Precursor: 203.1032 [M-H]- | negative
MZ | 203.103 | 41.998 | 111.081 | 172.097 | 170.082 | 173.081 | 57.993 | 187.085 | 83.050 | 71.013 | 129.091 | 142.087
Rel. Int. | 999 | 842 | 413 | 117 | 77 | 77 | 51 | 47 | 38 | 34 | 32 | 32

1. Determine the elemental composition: C8H16N2O4
2. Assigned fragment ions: 187.085 C8H13NO4-, 172.097 C8H14NO3-, 170.082 C8H12NO3-, 111.081 C7H11O-, 83.050 C5H7O-, 71.013 C3H3O2-, 57.993 CNO2-, 41.998 CNO-
3. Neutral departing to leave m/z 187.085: H2N
4. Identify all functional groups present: amide
5. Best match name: Suberohydroxamic acid
6. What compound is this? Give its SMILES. O=C(CCCCCCC(=O)NO)NO
7. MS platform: Orbitrap ID-X
8. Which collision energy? merged NCE 15/20/60
